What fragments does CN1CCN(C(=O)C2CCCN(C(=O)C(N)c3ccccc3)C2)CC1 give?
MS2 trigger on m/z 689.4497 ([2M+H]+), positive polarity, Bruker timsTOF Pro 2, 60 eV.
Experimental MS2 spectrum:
(300.208 100) "C18H26N3O+",(212.177 86) "C11H22N3O+",(328.201 24) "C19H26N3O2+",(106.066 18) "C7H8N+",(101.106 8) "C5H13N2+"
Collision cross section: 267.8
